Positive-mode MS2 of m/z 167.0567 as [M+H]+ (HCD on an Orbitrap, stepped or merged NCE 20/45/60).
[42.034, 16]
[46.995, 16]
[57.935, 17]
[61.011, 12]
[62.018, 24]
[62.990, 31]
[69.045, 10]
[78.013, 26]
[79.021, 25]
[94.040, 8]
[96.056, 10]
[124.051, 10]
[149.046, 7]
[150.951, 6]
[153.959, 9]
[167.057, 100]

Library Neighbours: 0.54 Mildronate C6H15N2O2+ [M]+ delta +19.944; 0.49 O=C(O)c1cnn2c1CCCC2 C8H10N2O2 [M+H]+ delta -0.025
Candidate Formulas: C6H6N4O2 (+2.1 ppm), C6H14OS2 (+4.9 ppm)
Formula: C6H6N4O2
Fragments: 149.046 C6H5N4O+
Smiles: Cn1c(=O)[nH]c(=O)c2[nH]cnc21
Name: 3-Methylxanthine
